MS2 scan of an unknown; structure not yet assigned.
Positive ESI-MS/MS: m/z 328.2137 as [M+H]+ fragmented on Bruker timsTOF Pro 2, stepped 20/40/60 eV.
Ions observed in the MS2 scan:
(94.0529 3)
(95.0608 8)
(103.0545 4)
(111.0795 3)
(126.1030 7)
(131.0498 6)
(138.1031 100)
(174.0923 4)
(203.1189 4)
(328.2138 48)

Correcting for [M+H]+, the parent compound comes out at 328.2137 - 1.0073 = 327.2064 Da.
Mass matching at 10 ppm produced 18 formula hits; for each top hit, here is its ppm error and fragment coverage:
C18H25N5O +1.6 ppm, 100%
C15H26FN5O2 -1.9 ppm, 100%
C16H30N3O2P -3.5 ppm, 93%
C17H30ClN3O -4.0 ppm, 90%
C15H29N5OS -8.7 ppm, 90%
Tie-break: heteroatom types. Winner C18H25N5O (+1.6 ppm, RDBE 9); runner-up C15H26FN5O2 needs more element kinds.
Peak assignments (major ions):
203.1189 C12H15N2O+, loss of C6H11N3
174.0923 C11H12NO+, loss of C7H14N4
138.1031 C7H12N3+, loss of C11H14N2O
131.0498 C9H7O+, loss of C9H19N5
126.1030 C6H12N3+, loss of C12H14N2O
103.0545 C8H7+, loss of C10H19N5O
95.0608 C5H7N2+, loss of C13H19N3O
Identified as 1-{[2-(dimethylamino)-1-methyl-1H-imidazol-5-yl]methyl}-7-phenyl-1,4-diazepan-5-one (C18H25N5O); SMILES: c1(N(C)C)ncc(CN2CCNC(=O)CC2c2ccccc2)n1C
